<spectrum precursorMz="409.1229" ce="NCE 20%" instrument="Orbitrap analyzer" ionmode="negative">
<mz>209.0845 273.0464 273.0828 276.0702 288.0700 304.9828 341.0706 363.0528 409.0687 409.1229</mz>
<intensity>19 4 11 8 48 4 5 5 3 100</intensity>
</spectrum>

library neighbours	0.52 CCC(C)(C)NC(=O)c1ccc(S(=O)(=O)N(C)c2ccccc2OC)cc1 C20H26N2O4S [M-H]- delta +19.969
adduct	[M-H]-
neutral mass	410.1300
candidate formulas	C22H22N2O4S (+0.4 ppm), C18H25ClF2O6 (-1.5 ppm), C14H21ClF6N4O (-1.5 ppm), C12H28FN2O8PS (+3.4 ppm); 101 CHNOPSFCl formulas within 5 ppm
formula	C22H22N2O4S
fragments	288.0700 C15H14NO3S-; 276.0702 C14H14NO3S-
smiles	COc1ccccc1N(C)S(=O)(=O)c1ccc(C(=O)NCc2ccccc2)cc1
